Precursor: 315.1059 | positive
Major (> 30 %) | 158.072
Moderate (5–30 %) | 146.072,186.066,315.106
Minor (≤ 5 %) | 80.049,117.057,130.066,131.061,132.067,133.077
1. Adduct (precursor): [M+H]+
2. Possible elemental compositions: C13H21F3OS2 (+0.1 ppm), C16H12F2N4O (+2.2 ppm), C17H21Cl2F (-5.8 ppm), C14H22Cl2F2O (-9.4 ppm); 55 CHNOPSFCl formulas within 10 ppm
3. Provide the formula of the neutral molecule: C16H12F2N4O
4. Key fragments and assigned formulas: 186.066 C10H8N3O+, 158.072 C9H8N3+, 146.072 C8H8N3+
5. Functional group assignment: amide, benzene ring, pyridine, pyrazole, aryl fluoride
6. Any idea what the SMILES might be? O=C(Cn1nccc1-c1ccncc1)Nc1ccc(F)c(F)c1
7. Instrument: Bruker timsTOF Pro 2
8. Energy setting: 40 eV
9. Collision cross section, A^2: 181.1
